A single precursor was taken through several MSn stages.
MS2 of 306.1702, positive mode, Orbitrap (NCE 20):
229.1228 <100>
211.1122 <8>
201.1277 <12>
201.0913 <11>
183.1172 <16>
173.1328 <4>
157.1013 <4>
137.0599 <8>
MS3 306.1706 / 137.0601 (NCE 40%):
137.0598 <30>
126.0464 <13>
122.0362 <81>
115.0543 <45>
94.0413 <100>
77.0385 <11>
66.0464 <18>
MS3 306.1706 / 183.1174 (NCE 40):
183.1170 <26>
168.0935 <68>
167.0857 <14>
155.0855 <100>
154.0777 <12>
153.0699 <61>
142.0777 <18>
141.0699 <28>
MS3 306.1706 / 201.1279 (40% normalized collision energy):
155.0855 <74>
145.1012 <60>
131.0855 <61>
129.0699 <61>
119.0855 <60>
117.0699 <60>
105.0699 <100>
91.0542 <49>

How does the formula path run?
C17H24NO4+, minus C9H15NO2 gives C8H9O2+
C17H24NO4+, minus C3H9NO4 gives C14H15+
C17H24NO4+, minus C3H7NO3 gives C14H17O+
By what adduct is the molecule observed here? [M+NH4]+. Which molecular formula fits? C17H20O4. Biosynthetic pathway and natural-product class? Terpenoids > Sesquiterpenoids. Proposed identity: Zaluzanin D. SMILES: C=C1C(=O)OC2C1CCC(=C)C1CC(OC(C)=O)C(=C)C12.
